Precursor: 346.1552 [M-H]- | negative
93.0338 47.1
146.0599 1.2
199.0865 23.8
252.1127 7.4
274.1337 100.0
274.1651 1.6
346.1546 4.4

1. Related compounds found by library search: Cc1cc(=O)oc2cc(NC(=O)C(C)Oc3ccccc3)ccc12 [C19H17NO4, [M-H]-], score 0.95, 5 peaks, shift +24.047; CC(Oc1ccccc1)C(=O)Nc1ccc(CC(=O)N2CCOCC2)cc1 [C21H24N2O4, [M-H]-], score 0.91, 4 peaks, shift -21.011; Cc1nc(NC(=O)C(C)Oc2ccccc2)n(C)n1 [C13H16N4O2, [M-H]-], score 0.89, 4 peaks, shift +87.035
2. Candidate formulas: C11H27FN3O6P (+0.9 ppm), C16H21F4N3O (+1.2 ppm), C21H21N3O2 (-2.6 ppm), C12H23FN7O2P (-2.9 ppm), C15H26ClF4NO (-4.1 ppm); 24 CHNOPSFCl formulas within 5 ppm
3. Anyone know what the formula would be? C21H21N3O2
4. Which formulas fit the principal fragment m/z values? 274.1337 C18H16N3-; 252.1127 C15H14N3O-; 93.0338 C6H5O-
5. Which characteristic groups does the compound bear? amide; benzene ring; imidazole
6. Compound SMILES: CC(Oc1ccccc1)C(=O)Nc1cccc(-c2cnc3n2CCC3)c1
7. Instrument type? Orbitrap ID-X
8. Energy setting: NCE 30%
